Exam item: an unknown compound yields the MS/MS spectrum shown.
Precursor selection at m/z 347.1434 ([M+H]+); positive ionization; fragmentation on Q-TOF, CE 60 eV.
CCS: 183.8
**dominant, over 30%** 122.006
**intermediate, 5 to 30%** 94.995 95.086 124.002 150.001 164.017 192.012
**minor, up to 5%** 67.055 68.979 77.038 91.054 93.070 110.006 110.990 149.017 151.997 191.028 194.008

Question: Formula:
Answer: C18H22N2O3S
Question: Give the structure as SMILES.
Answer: Cc1oc(-c2cccs2)nc1C(=O)N1CCOC2(CCCCC2)C1
